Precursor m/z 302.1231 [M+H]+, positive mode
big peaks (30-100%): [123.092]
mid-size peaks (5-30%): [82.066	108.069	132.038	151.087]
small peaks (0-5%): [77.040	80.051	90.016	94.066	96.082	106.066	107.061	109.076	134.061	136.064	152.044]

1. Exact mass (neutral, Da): 301.1150
2. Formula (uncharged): C12H14F3N5O
3. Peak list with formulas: 151.087 C8H11N2O+; 109.076 C6H9N2+
4. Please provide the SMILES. Cc1nn(C)c(C)c1CC(=O)Nc1cc(C(F)(F)F)n[nH]1
5. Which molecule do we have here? N-[3-(trifluoromethyl)-1H-pyrazol-5-yl]-2-(1,3,5-trimethyl-1H-pyrazol-4-yl)acetamide
6. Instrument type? Bruker timsTOF Pro 2
7. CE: 60 eV
8. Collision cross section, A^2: 172.6
